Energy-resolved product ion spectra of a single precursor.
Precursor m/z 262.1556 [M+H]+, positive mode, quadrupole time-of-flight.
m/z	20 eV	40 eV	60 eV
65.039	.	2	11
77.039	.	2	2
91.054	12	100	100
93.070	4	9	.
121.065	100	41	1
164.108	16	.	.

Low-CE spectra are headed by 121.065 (C8H9O+); high-CE spectra are headed by 91.054 (C7H7+).
1. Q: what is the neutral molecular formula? C14H19N3O2
2. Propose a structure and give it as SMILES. CCc1noc(CN(C)Cc2ccccc2OC)n1
